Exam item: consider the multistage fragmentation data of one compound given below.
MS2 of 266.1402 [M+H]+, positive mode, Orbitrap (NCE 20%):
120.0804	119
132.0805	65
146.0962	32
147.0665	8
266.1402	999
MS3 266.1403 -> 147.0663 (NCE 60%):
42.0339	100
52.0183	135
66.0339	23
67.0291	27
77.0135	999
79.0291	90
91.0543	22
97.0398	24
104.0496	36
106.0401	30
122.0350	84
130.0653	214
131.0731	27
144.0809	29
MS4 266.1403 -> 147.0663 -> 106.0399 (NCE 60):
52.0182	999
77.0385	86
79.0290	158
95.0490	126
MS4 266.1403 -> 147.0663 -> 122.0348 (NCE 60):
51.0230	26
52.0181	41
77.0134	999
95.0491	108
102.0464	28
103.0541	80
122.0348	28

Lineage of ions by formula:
C15H16N5+ -(C8H9N)-> C7H7N4+ -(C2H3N)-> C5H4N3+
Anyone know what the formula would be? C15H15N5. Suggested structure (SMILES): N#Cc1cncc(N2CCCC(c3ccncc3)C2)n1.
